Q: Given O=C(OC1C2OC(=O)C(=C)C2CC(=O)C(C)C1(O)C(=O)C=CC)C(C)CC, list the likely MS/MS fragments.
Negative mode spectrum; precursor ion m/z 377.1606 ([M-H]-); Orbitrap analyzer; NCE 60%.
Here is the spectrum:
101.0605	100	C5H9O2-
107.0500	19	C7H7O-
111.0448	9	C6H7O2-
121.0656	7	C8H9O-
67.0186	7	C4H3O-
95.0500	6	C6H7O-
93.0343	6	C6H5O-
149.0605	6	C9H9O2-
71.0499	6	C4H7O-
83.0499	6	C5H7O-
123.0449	5	C7H7O2-
105.0707	5	C8H9-
